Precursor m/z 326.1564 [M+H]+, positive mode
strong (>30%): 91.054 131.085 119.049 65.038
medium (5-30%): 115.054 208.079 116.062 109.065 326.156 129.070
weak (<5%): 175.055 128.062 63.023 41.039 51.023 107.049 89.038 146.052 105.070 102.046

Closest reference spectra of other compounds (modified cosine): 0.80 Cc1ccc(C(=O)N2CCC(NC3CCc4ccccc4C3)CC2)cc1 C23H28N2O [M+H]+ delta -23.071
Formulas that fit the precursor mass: C13H20FN7S (+1.9 ppm), C20H23NOS (-2.8 ppm), C12H22ClF2N5O (+3.2 ppm), C14H28ClNO3S (+3.9 ppm); 18 CHNOPSFCl formulas within 5 ppm
Based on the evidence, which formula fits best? C20H23NOS
Fragment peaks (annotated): 131.085 C10H11+, 119.049 C8H7O+, 91.054 C7H7+
Canonical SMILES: Cc1ccccc1C(=O)N1CCSC(c2ccccc2C)CC1
Which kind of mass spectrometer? Orbitrap ID-X, MSn scans merged into one pseudo-MS2
Energy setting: stepped or merged NCE 20/30/40/60
